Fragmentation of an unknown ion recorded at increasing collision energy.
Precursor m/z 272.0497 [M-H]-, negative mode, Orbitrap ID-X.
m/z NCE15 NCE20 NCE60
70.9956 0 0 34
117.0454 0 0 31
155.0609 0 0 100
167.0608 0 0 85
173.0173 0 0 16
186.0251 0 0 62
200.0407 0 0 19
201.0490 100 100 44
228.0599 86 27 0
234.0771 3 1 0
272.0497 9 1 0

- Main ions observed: 228.0599 C12H10N3S-, 117.0454 C7H5N2-
- What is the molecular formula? C13H11N3O2S
- Structure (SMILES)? Cc1ncsc1-c1nc2ccccc2n1CC(=O)O
